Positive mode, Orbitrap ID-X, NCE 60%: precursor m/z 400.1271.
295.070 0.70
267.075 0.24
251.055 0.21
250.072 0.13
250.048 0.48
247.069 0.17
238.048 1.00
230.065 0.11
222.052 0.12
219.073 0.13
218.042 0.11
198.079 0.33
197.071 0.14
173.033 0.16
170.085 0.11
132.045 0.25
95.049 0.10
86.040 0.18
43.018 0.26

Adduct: [M+H]+
Neutral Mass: 399.1206
Candidate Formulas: C12H18F4N7O2P (+0.6 ppm), C23H20ClF2NO (-0.8 ppm), C21H16F3N3O2 (+0.9 ppm), C15H22Cl2F3N5 (-1.5 ppm), C18H17F4N3O3 (-2.0 ppm); 77 CHNOPSFCl formulas within 5 ppm
Formula: C18H17F4N3O3
Smiles: NCc1cc(Oc2cccc(C(=O)N3CC(O)C(F)C3)c2)nc(C(F)(F)F)c1
